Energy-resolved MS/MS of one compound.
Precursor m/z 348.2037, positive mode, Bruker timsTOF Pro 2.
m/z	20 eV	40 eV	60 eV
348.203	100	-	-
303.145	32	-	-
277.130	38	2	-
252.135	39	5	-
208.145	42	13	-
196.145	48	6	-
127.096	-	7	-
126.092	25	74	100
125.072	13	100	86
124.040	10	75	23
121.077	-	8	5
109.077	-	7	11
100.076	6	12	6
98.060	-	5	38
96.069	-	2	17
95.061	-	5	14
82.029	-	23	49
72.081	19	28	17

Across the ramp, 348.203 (C17H26N5O3+) is the base peak at the low end and 126.092 (C7H12NO+) at the high end.
Adduct	[M+H]+
Fragments	303.145 C15H19N4O3+, 277.130 C13H17N4O3+, 252.135 C12H18N3O3+, 208.145 C11H18N3O+, 196.145 C10H18N3O+, 126.092 C7H12NO+, 125.072 C6H9N2O+, 124.040 C6H6NO2+
Formula	C17H25N5O3
Smiles	C(=O)(NCC1OCCN(CC)C1c1ccnn1C)c1c(C)noc1C
Name	N-{[(2S,3S)-4-ethyl-3-(1-methyl-1H-pyrazol-5-yl)morpholin-2-yl]methyl}-3,5-dimethyl-1,2-oxazole-4-carboxamide
